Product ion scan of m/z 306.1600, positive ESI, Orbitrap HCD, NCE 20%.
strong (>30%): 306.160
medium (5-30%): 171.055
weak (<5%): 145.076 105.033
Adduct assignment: [M+H]+. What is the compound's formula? C19H19N3O. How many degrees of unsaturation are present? 12. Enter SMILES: CCc1cccc(C)c1NC(=O)c1ccc(-n2cccn2)cc1.
